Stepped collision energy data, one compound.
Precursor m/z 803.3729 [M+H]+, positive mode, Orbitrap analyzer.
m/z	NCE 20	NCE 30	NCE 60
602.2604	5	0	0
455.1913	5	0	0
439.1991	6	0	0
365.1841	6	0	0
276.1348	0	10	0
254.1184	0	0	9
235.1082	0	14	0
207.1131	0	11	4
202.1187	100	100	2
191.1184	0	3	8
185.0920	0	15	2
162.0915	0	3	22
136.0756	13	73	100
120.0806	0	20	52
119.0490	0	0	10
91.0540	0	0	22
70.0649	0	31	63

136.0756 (C8H10NO+) becomes the base peak at high energy, while 202.1187 (C8H16N3O3+) holds that role at low energy.
1. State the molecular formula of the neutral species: C40H50N8O10
2. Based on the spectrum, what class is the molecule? Carboxylic acids and derivatives / Amino acids, peptides, and analogues
3. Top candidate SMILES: CC(NC(=O)C(N)Cc1ccc(O)cc1)C(=O)NC(Cc1ccccc1)C(=O)NCC(=O)NC(Cc1ccc(O)cc1)C(=O)N1CCCC1C(=O)NC(CO)C(N)=O
4. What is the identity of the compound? Dermorphin
5. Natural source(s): Agalychnis callidryas
